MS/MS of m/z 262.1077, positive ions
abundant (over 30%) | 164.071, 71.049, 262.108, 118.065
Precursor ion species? [M+H]+
How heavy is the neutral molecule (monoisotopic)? 261.1001
Best-fit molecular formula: C14H15NO4
Identify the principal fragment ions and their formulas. 164.071 C9H10NO2+, 118.065 C8H8N+, 71.049 C4H7O+
In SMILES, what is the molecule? O=C(O)C1CN(C(=O)C2CCCO2)c2ccccc21
Which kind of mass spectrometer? Bruker timsTOF Pro 2
Which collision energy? 20 eV
Collision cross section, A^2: 153.3
